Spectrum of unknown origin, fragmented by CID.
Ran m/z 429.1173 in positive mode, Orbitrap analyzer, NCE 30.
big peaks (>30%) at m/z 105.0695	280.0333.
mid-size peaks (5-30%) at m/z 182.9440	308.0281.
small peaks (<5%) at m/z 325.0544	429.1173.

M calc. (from [M+H]+): 429.1173 - 1.0073 = 428.1100 Da
The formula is C22H25BrN2O2 (+0.2 ppm, RDBE 11).
Breaking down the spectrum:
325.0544 C14H18BrN2O2+, loss of C8H8
308.0281 C14H15BrNO2+, loss of C8H11N
280.0333 C13H15BrNO+, loss of C9H11NO
182.9440 C7H4BrO+, loss of C15H22N2O
105.0695 C8H9+, loss of C14H17BrN2O2
Fragmentation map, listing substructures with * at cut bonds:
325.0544 *NC(=O)C1(C)CCCN(C(=O)c2cccc(Br)c2)C1
308.0281 *C(=O)C1(C)CCCN(C(=O)c2cccc(Br)c2)C1
280.0333 *C1(C)CCCN(C(=O)c2cccc(Br)c2)C1
182.9440 *C(=O)c1cccc(Br)c1
With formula C22H25BrN2O2, the structure that explains the spectrum is Cc1ccc(CNC(=O)C2(C)CCCN(C(=O)c3cccc(Br)c3)C2)cc1.
